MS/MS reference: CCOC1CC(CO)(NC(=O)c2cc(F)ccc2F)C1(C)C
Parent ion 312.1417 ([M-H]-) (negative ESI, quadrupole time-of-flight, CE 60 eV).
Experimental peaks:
mz,intensity,formula
73.009,17,
93.015,100,C6H2F-
113.021,25,C6H3F2-
CCS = 173.7
